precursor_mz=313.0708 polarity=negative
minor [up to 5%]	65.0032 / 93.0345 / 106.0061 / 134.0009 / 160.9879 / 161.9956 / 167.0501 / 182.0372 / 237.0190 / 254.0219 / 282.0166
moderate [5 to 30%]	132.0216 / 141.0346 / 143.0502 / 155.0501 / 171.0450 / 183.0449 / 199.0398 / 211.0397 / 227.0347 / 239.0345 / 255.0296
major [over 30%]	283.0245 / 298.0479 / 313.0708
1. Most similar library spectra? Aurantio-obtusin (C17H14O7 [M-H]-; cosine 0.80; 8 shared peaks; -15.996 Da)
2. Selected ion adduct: [M-H]-
3. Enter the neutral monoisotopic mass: 314.0790
4. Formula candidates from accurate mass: C12H15ClN4O4 (-0.3 ppm), C18H15FO2S (+1.3 ppm), C12H21Cl2FN2S (-1.8 ppm), C17H14O6 (-3.1 ppm); 35 CHNOPSFCl formulas within 5 ppm
5. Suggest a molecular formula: C17H14O6
6. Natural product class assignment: Shikimates and Phenylpropanoids; Isoflavonoids; Isoflavones
7. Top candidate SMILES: COc1ccc(-c2coc3cc(O)c(OC)c(O)c3c2=O)cc1
8. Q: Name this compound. Irisolidone
9. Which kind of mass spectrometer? Orbitrap ID-X, MSn scans merged into one pseudo-MS2
10. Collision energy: merged NCE 20/30/40/60
